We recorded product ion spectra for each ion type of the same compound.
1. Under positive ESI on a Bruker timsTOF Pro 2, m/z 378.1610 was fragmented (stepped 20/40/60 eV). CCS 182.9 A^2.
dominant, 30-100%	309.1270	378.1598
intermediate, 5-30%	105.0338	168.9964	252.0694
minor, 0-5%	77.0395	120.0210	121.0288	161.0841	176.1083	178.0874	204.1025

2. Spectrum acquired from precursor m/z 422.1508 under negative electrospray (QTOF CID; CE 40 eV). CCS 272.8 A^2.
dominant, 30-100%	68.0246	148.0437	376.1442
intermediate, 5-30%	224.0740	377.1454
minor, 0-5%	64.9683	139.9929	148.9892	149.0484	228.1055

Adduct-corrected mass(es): 377.1537 from 378.1610 as [M+H]+, 377.1526 from 422.1508 as [M+HCOO]-.
formula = C17H23N5O3S
fragments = from the [M+H]+ precursor, 309.1270 C15H21N2O3S+; 252.0694 C12H14NO3S+; 168.9964 C7H5O3S+; 105.0338 C7H5O+
smiles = O=C(NCCCn1cncn1)c1cccc(S(=O)(=O)N2CCCCC2)c1
